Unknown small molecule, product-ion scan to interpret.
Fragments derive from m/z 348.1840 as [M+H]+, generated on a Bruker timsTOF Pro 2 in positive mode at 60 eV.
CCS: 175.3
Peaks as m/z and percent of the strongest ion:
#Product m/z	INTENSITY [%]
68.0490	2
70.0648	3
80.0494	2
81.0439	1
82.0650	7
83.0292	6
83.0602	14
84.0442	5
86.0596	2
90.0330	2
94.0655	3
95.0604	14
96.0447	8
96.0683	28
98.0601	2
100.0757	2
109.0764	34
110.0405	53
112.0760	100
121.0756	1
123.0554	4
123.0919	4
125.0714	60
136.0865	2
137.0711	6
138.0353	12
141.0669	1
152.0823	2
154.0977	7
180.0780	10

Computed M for [M+H]+: 348.1840 - 1.0073 = 347.1767
Of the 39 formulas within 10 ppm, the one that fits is C17H22FN5O2 (+2.8 ppm, RDBE 9).
Going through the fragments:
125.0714 C6H9N2O+, loss of C11H14FN3O
112.0760 C6H10NO+, loss of C11H13FN4O
110.0405 C6H5FN+, loss of C11H18N4O2
109.0764 C6H9N2+, loss of C11H14FN3O2
83.0602 C4H7N2+, loss of C13H16FN3O2
Taken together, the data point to 2-(3-fluoropyridin-2-yl)-N-{[(2S,3S)-4-methyl-3-(1-methyl-1H-imidazol-5-yl)morpholin-2-yl]methyl}acetamide (C17H22FN5O2; CN1CCOC(CNC(=O)Cc2ncccc2F)C1c1cncn1C).
Exact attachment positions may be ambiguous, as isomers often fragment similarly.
